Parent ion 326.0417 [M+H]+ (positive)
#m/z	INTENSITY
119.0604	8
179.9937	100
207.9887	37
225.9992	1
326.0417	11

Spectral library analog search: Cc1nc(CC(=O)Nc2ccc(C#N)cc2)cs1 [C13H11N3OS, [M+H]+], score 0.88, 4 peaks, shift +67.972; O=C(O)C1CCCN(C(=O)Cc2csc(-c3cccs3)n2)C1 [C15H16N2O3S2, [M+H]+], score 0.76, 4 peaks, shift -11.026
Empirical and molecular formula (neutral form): C16H11N3OS2
Tentative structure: c1ccc(-c2noc(Cc3nc(-c4cccs4)cs3)n2)cc1
MS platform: Orbitrap ID-X
Which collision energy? NCE 20%
